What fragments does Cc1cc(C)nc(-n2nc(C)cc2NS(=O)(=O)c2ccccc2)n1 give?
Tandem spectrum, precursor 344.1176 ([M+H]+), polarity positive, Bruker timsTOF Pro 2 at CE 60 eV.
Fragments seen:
(81.0484, 5) (95.0612, 16)[C5H7N2+] (96.0687, 9) (107.0612, 10)[C6H7N2+] (109.0769, 7)[C6H9N2+] (122.0729, 7) (123.0798, 22) (136.0877, 8) (163.0984, 100) (186.0907, 5) (187.0987, 9)[C10H11N4+] (188.0955, 4)
CCS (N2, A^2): 179.6
